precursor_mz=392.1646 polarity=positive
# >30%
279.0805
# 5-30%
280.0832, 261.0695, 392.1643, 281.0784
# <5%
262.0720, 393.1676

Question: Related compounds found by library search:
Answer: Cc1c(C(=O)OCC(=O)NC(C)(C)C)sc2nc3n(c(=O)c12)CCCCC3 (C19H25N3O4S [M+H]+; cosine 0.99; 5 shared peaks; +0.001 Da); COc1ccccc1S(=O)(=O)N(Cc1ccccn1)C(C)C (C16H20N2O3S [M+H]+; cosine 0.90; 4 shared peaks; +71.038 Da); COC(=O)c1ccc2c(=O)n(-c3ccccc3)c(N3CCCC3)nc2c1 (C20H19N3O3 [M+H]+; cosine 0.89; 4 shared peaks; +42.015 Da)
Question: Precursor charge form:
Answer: [M+H]+
Question: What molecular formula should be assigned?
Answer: C19H25N3O4S
Question: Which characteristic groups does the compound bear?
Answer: ester; amide; thiophene; pyrimidine
Question: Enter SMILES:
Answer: n12c(nc3sc(C(=O)OCC(=O)NCC(C)C)c(C)c3c1=O)CCCCC2
Question: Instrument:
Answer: Bruker timsTOF Pro 2
Question: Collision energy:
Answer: 40 eV
Question: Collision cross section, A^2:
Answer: 204.2
